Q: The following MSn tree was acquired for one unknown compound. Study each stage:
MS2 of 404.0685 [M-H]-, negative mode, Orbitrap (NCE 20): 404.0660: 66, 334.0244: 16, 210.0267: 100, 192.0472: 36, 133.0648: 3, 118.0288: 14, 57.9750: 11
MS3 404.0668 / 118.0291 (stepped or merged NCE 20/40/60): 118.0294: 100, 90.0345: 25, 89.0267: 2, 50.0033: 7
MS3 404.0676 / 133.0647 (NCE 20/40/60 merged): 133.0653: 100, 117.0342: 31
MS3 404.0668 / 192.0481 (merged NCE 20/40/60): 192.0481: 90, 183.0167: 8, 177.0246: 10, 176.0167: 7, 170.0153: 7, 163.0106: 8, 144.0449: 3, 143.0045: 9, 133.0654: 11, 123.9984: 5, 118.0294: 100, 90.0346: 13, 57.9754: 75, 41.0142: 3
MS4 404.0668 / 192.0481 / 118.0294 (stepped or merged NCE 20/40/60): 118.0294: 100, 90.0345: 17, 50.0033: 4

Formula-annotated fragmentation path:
C19H13F3N3O2S-, minus C9H3F3N2O gives C10H10NOS-
{"formula": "C19H14F3N3O2S", "smiles": "CC1(C)C(=O)N(c2ccc(C#N)c(C(F)(F)F)c2)C(=S)N1c1ccc(O)cc1"}
